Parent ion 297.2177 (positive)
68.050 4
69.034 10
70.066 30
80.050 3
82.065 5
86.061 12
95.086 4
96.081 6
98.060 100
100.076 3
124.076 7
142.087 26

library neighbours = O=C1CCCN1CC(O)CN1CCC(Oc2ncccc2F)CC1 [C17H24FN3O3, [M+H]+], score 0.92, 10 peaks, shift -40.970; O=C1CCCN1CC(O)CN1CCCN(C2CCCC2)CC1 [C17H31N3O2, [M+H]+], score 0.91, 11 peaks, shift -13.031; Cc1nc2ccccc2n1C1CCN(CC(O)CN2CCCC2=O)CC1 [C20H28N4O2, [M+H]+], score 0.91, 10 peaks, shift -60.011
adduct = [M+H]+
formula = C16H28N2O3
diagnostic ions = 70.066 = pyrrolinium (proline/pyrrolidine immonium)
groups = lactam, alcohol, tertiary amine
smiles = O=C1CCCN1CC(O)CN1CCOCC2(CCCC2)C1
name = 1-(2-hydroxy-3-{7-oxa-10-azaspiro[4.6]undecan-10-yl}propyl)pyrrolidin-2-one
instrument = Bruker timsTOF Pro 2
collision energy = 60 eV
ccs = 169.2
